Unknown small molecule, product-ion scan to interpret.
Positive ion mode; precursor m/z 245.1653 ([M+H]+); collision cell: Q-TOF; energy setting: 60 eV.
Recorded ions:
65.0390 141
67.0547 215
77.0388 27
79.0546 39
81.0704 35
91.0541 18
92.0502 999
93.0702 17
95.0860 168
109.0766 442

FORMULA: C15H20N2O
GROUPS: amide, pyridine
SMILES: Cc1cccnc1NC(=O)CC1CC2CCC1C2
NAME: 2-{bicyclo[2.2.1]heptan-2-yl}-N-(3-methylpyridin-2-yl)acetamide
